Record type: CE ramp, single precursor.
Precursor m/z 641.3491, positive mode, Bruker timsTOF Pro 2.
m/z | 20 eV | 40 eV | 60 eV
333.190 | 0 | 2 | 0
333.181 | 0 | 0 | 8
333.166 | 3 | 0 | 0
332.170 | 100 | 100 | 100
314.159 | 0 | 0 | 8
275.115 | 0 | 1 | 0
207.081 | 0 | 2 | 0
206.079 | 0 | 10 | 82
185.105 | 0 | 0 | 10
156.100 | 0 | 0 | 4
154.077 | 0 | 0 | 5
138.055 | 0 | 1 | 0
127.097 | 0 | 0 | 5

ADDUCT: [2M+Na]+
FORMULA: C14H23N5O3
SMILES: CCn1nc(C)nc1NC(=O)CN1CCCCC(OC)C1=O
